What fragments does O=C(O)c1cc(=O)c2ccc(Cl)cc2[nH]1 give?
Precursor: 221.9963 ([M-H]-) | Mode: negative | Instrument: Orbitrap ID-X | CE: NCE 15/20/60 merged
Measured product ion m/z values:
strong (>30%): 178.0061 [C9H5ClNO-]
medium (5-30%): 142.0294 [C9H4NO-] 221.9956 [C10H5ClNO3-]
weak (<5%): 114.0344 [C8H4N-]
